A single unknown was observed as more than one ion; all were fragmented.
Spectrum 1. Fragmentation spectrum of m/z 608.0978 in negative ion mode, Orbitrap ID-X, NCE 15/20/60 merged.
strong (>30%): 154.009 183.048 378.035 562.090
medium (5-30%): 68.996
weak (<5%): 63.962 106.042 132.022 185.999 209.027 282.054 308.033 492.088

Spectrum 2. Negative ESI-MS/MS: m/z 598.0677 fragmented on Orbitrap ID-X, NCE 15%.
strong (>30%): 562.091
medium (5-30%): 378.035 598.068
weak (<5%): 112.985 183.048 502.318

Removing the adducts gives 563.0996 from 608.0978 as [M+HCOO]-; 563.0983 from 598.0677 as [M+Cl]-.
Deduce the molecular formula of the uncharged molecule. C25H20F7NO4S. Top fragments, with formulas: from the [M+Cl]- precursor, 562.091 C25H19F7NO4S-, 183.048 C9H11O2S-. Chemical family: Benzene and substituted derivatives / Biphenyls and derivatives. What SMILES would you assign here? CCS(=O)(=O)c1ccc(CC(=O)Nc2ccc(-c3ccc(C(O)(C(F)(F)F)C(F)(F)F)cc3F)cc2)cc1.
